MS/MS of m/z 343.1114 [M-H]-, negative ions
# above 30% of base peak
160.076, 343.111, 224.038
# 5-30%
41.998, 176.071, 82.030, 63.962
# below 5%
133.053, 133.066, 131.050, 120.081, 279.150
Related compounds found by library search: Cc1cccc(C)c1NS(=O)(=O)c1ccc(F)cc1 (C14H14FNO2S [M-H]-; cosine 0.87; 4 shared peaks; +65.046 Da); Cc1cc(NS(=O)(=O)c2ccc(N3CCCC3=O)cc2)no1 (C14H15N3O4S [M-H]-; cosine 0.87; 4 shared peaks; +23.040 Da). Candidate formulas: C14H24F3O2PS (0.0 ppm), C10H16N8O6 (-1.8 ppm), C18H20N2O3S (-2.3 ppm), C11H26ClN4O2PS (-4.6 ppm), C10H18F6N2O4 (+4.6 ppm); 43 CHNOPSFCl formulas within 5 ppm. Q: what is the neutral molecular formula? C18H20N2O3S. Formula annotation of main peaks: 224.038 C10H10NO3S-, 160.076 C10H10NO-, 41.998 CNO-. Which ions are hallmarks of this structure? 41.998 = cyanate. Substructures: lactam; aniline nitrogen; sulfonamide; benzene ring. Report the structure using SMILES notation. Cc1cccc(C)c1NS(=O)(=O)c1ccc(C2CNC(=O)C2)cc1. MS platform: Orbitrap ID-X, MSn scans merged into one pseudo-MS2. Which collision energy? stepped or merged NCE 20/40/45/60.
